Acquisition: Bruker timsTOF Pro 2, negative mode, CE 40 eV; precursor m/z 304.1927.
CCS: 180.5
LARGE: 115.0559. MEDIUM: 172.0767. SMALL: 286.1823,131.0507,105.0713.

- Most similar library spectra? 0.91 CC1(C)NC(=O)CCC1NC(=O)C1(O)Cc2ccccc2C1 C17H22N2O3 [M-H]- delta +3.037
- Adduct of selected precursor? [M-H]-
- What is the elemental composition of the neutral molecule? C18H27NO3
- Which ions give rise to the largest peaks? 286.1823 C18H24NO2-; 172.0767 C11H10NO-; 115.0559 C9H7-; 105.0713 C8H9-
- Which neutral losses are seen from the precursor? H2O (water) to 286.1823
- Translate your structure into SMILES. CC(C)CCC(C)(O)CNC(=O)C1(O)Cc2ccccc2C1
